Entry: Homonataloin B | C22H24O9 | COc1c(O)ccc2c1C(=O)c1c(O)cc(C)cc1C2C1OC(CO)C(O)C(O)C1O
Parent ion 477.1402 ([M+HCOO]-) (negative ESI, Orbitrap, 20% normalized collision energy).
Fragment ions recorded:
311.0906:100%|431.1324:17%
